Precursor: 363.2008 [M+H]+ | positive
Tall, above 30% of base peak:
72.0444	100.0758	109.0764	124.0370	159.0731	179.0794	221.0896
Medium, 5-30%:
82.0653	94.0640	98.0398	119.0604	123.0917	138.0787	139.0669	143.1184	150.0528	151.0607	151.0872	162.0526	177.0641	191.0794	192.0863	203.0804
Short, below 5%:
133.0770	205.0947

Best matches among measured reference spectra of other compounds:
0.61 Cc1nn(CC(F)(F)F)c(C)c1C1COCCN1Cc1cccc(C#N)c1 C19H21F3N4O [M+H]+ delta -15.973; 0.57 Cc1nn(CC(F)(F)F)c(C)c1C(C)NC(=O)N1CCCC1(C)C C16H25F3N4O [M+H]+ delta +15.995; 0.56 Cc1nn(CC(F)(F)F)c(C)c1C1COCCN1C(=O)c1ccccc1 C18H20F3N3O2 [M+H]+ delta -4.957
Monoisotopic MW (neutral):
362.1930
Which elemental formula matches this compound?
C16H25F3N4O2
If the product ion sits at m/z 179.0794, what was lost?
C9H16N2O2
What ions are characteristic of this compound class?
100.0758 = methylene-morpholinium
Annotated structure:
CCN(CC)C(=O)N1CCOCC1c1c(C)nn(CC(F)(F)F)c1C
Which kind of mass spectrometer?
Bruker timsTOF Pro 2
Collision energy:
60 eV
Collision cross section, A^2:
178.6
